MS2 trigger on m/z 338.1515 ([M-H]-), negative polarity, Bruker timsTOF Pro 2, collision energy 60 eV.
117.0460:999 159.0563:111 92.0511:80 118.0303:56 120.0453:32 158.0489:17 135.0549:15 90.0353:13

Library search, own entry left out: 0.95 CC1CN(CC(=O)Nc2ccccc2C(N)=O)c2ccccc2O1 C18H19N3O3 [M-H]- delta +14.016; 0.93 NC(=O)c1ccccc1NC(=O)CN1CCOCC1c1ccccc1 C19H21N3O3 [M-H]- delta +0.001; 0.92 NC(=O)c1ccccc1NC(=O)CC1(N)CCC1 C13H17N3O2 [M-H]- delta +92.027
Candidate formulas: C19H21N3O3 (+1.4 ppm), C14H22ClN7O (+4.0 ppm), C10H26N7O2PS (-5.5 ppm), C7H18F5N9O (+9.8 ppm); 46 CHNOPSFCl formulas within 10 ppm
Give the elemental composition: C19H21N3O3
Which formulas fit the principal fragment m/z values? 159.0563 C9H7N2O-; 120.0453 C7H6NO-; 118.0303 C7H4NO-; 117.0460 C7H5N2-; 92.0511 C6H6N-
Any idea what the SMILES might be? c1ccc(NC(=O)CN2CC(CC)Oc3ccccc32)c(C(N)=O)c1
